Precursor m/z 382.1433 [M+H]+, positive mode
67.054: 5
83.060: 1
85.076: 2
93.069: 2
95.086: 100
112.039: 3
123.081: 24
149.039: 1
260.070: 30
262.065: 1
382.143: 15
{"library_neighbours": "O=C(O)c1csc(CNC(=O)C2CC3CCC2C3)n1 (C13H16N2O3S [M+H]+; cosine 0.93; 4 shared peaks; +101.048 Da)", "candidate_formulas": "C17H23N3O5S (+0.5 ppm), C12H18F3N7O4 (-3.2 ppm), C11H23ClF3N5O4 (-8.0 ppm); 111 CHNOPSFCl formulas within 10 ppm", "formula": "C17H23N3O5S", "name": "5-[(4-{bicyclo[2.2.1]heptane-2-carbonyl}piperazin-1-yl)sulfonyl]furan-2-carboxamide", "smiles": "NC(=O)c1ccc(S(=O)(=O)N2CCN(C(=O)C3CC4CCC3C4)CC2)o1", "instrument": "Bruker timsTOF Pro 2", "collision_energy": "stepped 20/40/60 eV", "ccs": "181.9"}
